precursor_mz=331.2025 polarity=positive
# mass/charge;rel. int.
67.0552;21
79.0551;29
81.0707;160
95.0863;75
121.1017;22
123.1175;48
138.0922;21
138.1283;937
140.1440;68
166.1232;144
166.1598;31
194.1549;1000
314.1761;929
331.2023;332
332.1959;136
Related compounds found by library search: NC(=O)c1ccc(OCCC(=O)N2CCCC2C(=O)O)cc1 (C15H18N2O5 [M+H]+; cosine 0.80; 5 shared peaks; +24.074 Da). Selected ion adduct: [M+H]+. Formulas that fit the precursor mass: C11H28ClFN6O2 (+1.8 ppm), C17H31O4P (-2.3 ppm), C19H26N2O3 (+2.7 ppm), C15H30F3O2P (+5.1 ppm), C16H30N2O3S (-7.5 ppm); 25 CHNOPSFCl formulas within 10 ppm. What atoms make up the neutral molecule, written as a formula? C19H26N2O3. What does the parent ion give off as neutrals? H3N (ammonia) to 314.1761. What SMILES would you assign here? NC(=O)c1cccc(OCCC(=O)N2CCC3(CCCC3)CC2)c1. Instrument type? Bruker timsTOF Pro 2. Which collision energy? 20/40/60 eV combined. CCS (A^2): 175.2.
